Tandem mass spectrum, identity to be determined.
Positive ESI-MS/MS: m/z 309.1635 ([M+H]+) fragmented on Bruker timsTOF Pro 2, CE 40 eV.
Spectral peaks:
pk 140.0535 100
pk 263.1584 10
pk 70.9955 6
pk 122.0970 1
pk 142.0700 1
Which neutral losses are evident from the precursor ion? CH2O2 (formic acid (or H2O + CO)) to 263.1584. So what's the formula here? C16H24N2O2S. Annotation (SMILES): CC(C)c1nc(CN2C(C(=O)O)CC3CCCCC32)cs1. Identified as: 1-{[2-(propan-2-yl)-1,3-thiazol-4-yl]methyl}-octahydro-1H-indole-2-carboxylic acid.
